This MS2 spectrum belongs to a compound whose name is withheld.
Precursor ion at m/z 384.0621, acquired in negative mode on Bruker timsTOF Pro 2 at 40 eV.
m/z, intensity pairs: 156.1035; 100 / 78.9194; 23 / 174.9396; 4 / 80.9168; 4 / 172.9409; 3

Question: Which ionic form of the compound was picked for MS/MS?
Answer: [M-H]-
Question: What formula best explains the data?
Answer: C17H21BrFNO3
Question: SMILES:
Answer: O=C(O)CCC1CCCN(C(=O)CCc2ccc(Br)cc2F)C1
